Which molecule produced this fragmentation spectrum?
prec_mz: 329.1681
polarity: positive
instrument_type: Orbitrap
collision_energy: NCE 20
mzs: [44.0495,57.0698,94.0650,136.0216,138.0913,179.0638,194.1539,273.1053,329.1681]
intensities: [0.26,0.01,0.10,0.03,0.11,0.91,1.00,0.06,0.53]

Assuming [M+H]+, what neutral mass results? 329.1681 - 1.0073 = 328.1608 Da.
Candidates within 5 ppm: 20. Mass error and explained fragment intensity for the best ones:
C19H24N2OS -0.3 ppm, 100%
C9H22F2N8OS +0.9 ppm, 62%
C16H22F2N2O3 +3.0 ppm, 59%
C16H25FN2O2S -3.8 ppm, 97%
Fragment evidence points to C19H24N2OS; deviation -0.3 ppm, 9 rings plus double bonds.
How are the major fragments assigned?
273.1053 C15H17N2OS+, loss of butene (C4H8)
194.1539 C12H20NO+, loss of C7H5NS
179.0638 C9H11N2S+, loss of C10H14O
138.0913 C8H12NO+, loss of C11H13NS
136.0216 C7H6NS+, loss of C12H19NO
94.0650 C6H8N+, loss of C13H17NOS
44.0495 C2H6N+, loss of C17H19NOS
Observed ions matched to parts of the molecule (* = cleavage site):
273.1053 *c1ccc(OCCNC(=S)Nc2ccccc2)cc1
194.1539 *NCCOc1ccc(C(C)(C)C)cc1
179.0638 *CCNC(=S)Nc1ccccc1
138.0913 *NCCOc1ccc(*)cc1
The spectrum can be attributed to 1-[2-(4-tert-butylphenoxy)ethyl]-3-phenylthiourea, C19H24N2OS, C(COc1ccc(C(C)(C)C)cc1)NC(=S)Nc1ccccc1.
